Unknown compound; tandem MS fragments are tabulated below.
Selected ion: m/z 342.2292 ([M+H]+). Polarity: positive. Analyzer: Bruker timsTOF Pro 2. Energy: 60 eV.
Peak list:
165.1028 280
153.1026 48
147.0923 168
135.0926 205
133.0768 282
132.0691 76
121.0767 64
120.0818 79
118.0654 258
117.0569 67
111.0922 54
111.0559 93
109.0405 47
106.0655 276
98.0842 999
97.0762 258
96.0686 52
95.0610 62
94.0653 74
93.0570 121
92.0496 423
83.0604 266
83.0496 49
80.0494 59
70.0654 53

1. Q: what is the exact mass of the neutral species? 341.2216
2. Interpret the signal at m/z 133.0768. C8H9N2+
3. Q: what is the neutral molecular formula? C19H27N5O
4. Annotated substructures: tertiary amine; pyridine; piperazine; imidazole
5. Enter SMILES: Cn1ccnc1C1OCCC1CN1CCN(Cc2ccccn2)CC1
